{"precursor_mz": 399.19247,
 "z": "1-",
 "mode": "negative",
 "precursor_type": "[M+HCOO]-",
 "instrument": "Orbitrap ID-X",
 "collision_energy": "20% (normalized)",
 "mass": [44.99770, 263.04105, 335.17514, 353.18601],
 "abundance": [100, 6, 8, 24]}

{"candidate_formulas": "C21H26N2O3 (-0.2 ppm), C19H28F2N2S (+0.4 ppm), C17H30F3O2P (+2.0 ppm), C16H29F3N2OS (-2.8 ppm); 21 CHNOPSFCl formulas within 5 ppm", "formula": "C21H26N2O3", "class": "Alkaloids and derivatives / Yohimbine alkaloids", "np_class": "Alkaloids / Tryptophan alkaloids", "groups": "ester; alcohol; methoxy; tertiary amine; benzene ring; indole; piperidine", "smiles": "c1cccc2[nH]c3c(c12)CCN1CC2CCC(O)C(C(=O)OC)C2CC31", "main_family": "Apocynaceae"}
